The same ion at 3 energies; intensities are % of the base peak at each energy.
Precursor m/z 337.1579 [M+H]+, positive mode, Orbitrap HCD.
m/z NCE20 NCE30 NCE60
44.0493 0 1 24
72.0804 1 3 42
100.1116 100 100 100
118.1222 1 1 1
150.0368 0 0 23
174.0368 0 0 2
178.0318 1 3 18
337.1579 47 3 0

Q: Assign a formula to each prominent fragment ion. 178.0318 C9H8NOS+, 150.0368 C8H8NS+, 100.1116 C6H14N+, 72.0804 C4H10N+, 44.0493 C2H6N+. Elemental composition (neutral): C17H24N2O3S. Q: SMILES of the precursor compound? CCN(CC)CCOC(=O)CC1(C)Sc2ccccc2NC1=O.
